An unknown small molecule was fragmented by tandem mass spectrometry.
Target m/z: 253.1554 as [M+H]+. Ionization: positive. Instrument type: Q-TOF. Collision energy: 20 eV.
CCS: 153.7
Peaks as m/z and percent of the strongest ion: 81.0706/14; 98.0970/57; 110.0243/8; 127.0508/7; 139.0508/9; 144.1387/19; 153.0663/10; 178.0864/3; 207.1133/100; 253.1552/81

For [M+H]+ the neutral molecule weighs 253.1554 - 1.0073 = 252.1481.
A 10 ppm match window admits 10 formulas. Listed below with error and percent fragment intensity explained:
C10H21FN2O4 -1.6 ppm, 33%
C13H20N2O3 +2.9 ppm, 100%
C8H21ClN6O +6.3 ppm, 91%
C11H17FN6 -6.9 ppm, 31%
C7H21N6O2P +7.0 ppm, 77%
C13H20N2O3 is favoured by the fragmentation data (+2.9 ppm; RDBE 5).
Annotated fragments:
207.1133 C11H15N2O2+, loss of ethanol (C2H6O)
178.0864 C10H12NO2+, loss of C3H9NO
153.0663 C7H9N2O2+, loss of C6H12O
144.1387 C8H18NO+, loss of C5H3NO2
139.0508 C6H7N2O2+, loss of C7H14O
127.0508 C5H7N2O2+, loss of C8H14O
110.0243 C5H4NO2+, loss of C8H17NO
98.0970 C6H12N+, loss of C7H9NO3
81.0706 C6H9+, loss of C7H12N2O3
Here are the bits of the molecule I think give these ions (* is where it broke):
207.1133 *CC1CCCN(C(=O)Cc2ccon2)C1
144.1387 *N1CCCC(COCC)C1
127.0508 *N(*)C(=O)Cc1ccon1
110.0243 *C(=O)Cc1ccon1
Compound: CCOCC1CCCN(C(=O)Cc2ccon2)C1; Formula: C13H20N2O3
